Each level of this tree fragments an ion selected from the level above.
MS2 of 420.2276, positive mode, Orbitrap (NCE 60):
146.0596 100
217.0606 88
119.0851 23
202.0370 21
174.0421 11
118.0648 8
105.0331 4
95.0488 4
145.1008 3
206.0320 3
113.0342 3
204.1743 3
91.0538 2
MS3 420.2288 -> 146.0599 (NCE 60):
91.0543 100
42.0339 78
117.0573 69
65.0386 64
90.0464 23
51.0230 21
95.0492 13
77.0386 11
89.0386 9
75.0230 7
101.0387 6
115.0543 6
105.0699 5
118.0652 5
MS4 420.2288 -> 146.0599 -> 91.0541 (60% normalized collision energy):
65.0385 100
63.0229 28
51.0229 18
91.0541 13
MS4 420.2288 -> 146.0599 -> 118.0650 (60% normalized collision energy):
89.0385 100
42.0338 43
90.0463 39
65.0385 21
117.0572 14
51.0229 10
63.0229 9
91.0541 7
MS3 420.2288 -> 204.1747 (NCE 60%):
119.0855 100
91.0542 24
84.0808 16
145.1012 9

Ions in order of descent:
C25H30N3O3+ -(C16H22N2O2)-> C9H8NO+ -(C2HNO)-> C7H7+
C25H30N3O3+ -(C16H22N2O2)-> C9H8NO+ -(CO)-> C8H8N+
C25H30N3O3+ -(C11H8N2O3)-> C14H22N+
Adduct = [M+H]+
Formula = C25H29N3O3
Smiles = Cc1ccc(CC2CCN(C(=O)c3ccc(C4(C)NC(=O)NC4=O)cc3)CC2)cc1C
